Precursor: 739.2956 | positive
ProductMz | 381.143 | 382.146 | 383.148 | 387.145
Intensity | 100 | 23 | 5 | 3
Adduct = [2M+Na]+
Neutral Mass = 358.1529
Formula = C19H22N2O5
Precursor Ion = C38H44N4NaO10+
Fragments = 381.143 C19H22N2NaO5+
Instrument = Bruker timsTOF Pro 2
Collision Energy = 60 eV
Ccs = 264.6
